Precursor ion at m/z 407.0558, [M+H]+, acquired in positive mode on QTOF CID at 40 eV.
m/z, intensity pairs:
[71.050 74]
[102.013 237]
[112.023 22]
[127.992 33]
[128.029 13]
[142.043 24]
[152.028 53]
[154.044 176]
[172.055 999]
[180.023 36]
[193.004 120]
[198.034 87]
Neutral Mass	406.0478
Precursor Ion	C15H15ClF3N4O2S+
Fragments	102.013 C2H4N3S+, 71.050 C4H7O+
Formula	C15H14ClF3N4O2S
Rdbe	9
Groups	urea, benzene ring, trifluoromethyl, aryl chloride
Smiles	O=C(NCc1ccc(Cl)c(C(F)(F)F)c1)Nc1nnc(C2CCCO2)s1
